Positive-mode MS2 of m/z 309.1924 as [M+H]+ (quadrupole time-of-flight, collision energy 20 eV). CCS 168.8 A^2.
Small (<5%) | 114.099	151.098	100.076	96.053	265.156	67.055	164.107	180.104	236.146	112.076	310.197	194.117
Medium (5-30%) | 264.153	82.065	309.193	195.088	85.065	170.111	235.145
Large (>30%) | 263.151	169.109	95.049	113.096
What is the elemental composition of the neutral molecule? C15H24N4O3. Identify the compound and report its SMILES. CCOC1(C(=O)N2CCC(O)(Cn3ccnn3)C2)CCCC1. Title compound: 1-(1-ethoxycyclopentanecarbonyl)-3-[(1H-1,2,3-triazol-1-yl)methyl]pyrrolidin-3-ol.
